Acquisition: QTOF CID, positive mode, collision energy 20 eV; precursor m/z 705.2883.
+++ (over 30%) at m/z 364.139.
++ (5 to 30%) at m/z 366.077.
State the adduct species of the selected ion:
[2M+Na]+
Q: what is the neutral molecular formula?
C17H19N5O3
